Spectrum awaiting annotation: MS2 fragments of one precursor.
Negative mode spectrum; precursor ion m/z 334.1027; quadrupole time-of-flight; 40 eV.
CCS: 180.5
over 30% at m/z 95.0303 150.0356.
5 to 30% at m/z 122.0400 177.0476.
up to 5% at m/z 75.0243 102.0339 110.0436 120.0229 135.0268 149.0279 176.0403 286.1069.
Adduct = [M-H]-
Neutral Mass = 335.1104
Precursor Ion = C16H17FN3O2S-
Formula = C16H18FN3O2S
Groups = amide; phenol; thioether; benzene ring; pyrrolidine; pyrazole; aryl fluoride
Name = 1-(3-fluorophenyl)-3-{2-[(methylsulfanyl)methyl]pyrrolidine-1-carbonyl}-1H-pyrazol-4-ol
Smiles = CSCC1CCCN1C(=O)c1nn(-c2cccc(F)c2)cc1O
